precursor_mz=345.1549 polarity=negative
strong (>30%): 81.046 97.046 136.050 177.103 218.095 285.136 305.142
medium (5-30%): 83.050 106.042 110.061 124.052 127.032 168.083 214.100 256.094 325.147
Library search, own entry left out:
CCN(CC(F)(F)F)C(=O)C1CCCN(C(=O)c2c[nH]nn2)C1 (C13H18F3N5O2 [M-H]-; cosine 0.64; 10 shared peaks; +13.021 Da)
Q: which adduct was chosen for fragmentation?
[M-H]-
Computed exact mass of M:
346.1617
Formula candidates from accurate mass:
C17H25ClF2N2O (-0.5 ppm), C15H21F3N4O2 (+1.5 ppm), C10H24F2N6O3S (+6.7 ppm), C15H27ClN4OS (+8.0 ppm); 59 CHNOPSFCl formulas within 10 ppm
Elemental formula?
C15H21F3N4O2
Precursor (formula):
C15H20F3N4O2-
Label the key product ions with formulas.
305.142 C15H18FN4O2-, 285.136 C15H17N4O2-, 218.095 C11H12N3O2-, 177.103 C10H13N2O-, 81.046 C4H5N2-
Title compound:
N-ethyl-1-(5-methyl-1H-pyrazole-4-carbonyl)-N-(2,2,2-trifluoroethyl)piperidine-3-carboxamide
Putative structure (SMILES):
CCN(CC(F)(F)F)C(=O)C1CCCN(C(=O)c2cn[nH]c2C)C1
MS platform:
Bruker timsTOF Pro 2
Collision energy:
40 eV
CCS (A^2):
173.8
